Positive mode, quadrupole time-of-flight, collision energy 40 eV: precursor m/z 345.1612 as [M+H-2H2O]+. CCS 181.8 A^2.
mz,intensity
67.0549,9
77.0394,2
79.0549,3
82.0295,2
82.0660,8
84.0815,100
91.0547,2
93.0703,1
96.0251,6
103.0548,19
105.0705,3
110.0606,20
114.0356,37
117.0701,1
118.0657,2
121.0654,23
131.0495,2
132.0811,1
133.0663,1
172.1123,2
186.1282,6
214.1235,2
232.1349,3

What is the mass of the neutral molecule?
380.1736
Which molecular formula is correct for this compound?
C22H24N2O4
Functional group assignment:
carboxylic acid, amide, benzene ring
Enter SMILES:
O=C(O)c1ccc(CCC(=O)N2CCCN(C(=O)c3ccccc3)CC2)cc1
